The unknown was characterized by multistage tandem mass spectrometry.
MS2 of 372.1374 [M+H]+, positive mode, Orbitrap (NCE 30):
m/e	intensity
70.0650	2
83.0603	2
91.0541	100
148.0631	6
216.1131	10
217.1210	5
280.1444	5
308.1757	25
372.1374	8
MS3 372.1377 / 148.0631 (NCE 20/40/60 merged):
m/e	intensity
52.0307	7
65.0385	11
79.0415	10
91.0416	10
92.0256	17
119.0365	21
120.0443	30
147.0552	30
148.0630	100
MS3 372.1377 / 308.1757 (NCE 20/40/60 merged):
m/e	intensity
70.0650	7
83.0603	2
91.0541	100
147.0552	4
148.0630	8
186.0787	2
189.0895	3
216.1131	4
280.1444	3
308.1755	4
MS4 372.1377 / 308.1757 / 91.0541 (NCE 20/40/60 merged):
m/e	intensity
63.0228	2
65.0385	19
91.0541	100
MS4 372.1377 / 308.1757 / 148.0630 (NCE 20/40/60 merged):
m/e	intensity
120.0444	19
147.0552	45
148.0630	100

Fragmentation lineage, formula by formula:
C19H22N3O3S+, minus C11H14NO2S gives C8H8N2O+
FORMULA: C19H21N3O3S
SMILES: CN(C1CCN(c2nc3ccccc3o2)C1)S(=O)(=O)Cc1ccccc1
